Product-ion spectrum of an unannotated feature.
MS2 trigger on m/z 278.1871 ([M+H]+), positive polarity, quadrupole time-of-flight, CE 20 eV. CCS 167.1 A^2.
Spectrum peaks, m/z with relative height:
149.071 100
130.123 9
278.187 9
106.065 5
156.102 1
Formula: C15H23N3O2
Smiles: CCC1(C)CN(C(=O)NCc2cccc(C)n2)CCO1
Name: 2-ethyl-2-methyl-N-[(6-methylpyridin-2-yl)methyl]morpholine-4-carboxamide
